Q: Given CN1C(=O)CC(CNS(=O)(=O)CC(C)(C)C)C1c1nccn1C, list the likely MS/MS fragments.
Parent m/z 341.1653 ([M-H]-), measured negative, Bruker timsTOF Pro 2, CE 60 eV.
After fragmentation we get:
Dominant, > 30 %: m/z 78.974 [HNO2S-] 150.060 [C5H12NO2S-]
Intermediate, 5–30 %: m/z 63.962 [O2S-] 64.970 [HO2S-] 91.981 [CH2NO2S-] 146.037 161.060 176.083 [C9H10N3O-] 186.055
Minor, ≤ 5 %: m/z 81.047 [C4H5N2-] 106.053 [C6H6N2-] 160.051 [C8H6N3O-] 201.079
Collision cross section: 183.2
